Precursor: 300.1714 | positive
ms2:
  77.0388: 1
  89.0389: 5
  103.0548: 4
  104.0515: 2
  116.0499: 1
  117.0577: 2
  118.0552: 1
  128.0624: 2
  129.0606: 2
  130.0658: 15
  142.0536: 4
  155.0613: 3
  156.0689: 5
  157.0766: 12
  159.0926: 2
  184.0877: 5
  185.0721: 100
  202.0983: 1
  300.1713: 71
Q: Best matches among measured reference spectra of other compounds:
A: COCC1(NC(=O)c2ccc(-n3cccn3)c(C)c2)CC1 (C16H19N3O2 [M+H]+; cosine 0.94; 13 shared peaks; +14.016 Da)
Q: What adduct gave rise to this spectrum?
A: [M+H]+
Q: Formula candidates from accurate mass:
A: C12H24F3N3S (-0.6 ppm), C9H23ClFN7O (+1.5 ppm), C17H21N3O2 (+2.5 ppm), C14H25ClF3N (+4.6 ppm), C9H25N5O4S (+4.7 ppm); 22 CHNOPSFCl formulas within 10 ppm
Q: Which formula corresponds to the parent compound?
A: C17H21N3O2
Q: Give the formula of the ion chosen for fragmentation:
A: C17H22N3O2+
Q: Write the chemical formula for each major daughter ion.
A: 185.0721 C11H9N2O+, 184.0877 C11H10N3+, 157.0766 C10H9N2+, 130.0658 C9H8N+, 89.0389 C7H5+
Q: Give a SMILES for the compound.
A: Cc1cc(C(=O)NC2COCC2(C)C)ccc1-n1cccn1
Q: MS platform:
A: Bruker timsTOF Pro 2
Q: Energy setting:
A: stepped 20/40/60 eV
Q: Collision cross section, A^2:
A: 174.7
